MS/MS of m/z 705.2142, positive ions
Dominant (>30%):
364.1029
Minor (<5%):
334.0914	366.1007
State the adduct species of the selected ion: [2M+Na]+
Proposed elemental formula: C16H23NO3S2
Proposed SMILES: O=S(=O)(CC1CCC1)N1CCC2(CC1)OCCc1ccsc12
Substance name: 1-cyclobutylmethanesulfonyl-4',5'-dihydrospiro[piperidine-4,7'-thieno[2,3-c]pyran]
Instrument: Bruker timsTOF Pro 2
Energy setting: 40 eV
Collision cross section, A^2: 267.7
